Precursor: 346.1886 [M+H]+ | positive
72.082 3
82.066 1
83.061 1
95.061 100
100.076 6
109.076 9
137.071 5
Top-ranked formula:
C17H23N5O3
What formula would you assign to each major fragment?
137.071 C7H9N2O+, 109.076 C6H9N2+, 100.076 C5H10NO+, 95.061 C5H7N2+, 72.082 C4H10N+
Do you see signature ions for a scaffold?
100.076 = methylene-morpholinium
Structure, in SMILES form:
CC1CN(C(=O)CCc2ccnn2C)CC(c2nc(C3CC3)no2)O1
Which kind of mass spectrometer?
Bruker timsTOF Pro 2
Energy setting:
60 eV
CCS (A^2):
175.3
